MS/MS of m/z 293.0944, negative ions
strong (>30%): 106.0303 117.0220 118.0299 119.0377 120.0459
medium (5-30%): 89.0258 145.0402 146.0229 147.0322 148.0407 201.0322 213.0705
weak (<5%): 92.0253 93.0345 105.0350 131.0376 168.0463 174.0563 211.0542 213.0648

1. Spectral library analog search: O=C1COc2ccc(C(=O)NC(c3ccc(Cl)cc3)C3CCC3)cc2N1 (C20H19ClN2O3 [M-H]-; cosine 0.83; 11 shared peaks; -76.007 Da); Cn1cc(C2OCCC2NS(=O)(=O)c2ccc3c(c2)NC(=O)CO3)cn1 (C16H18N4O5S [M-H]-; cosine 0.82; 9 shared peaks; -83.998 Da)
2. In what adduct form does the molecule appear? [M-H]-
3. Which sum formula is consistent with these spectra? C14H15FN2O4
4. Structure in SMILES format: O=C1COc2ccc(C(=O)N3CC(F)CC3CO)cc2N1
5. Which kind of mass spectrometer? Bruker timsTOF Pro 2
6. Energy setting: 60 eV
7. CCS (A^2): 170.6
